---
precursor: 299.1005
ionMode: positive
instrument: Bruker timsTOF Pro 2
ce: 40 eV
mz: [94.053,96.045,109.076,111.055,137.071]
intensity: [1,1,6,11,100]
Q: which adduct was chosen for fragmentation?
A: [M+H]+
Q: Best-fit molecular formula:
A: C14H13F3N2O2
Q: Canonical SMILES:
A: c1cccc(OCCn2ncc(C)cc2=O)c1C(F)(F)F
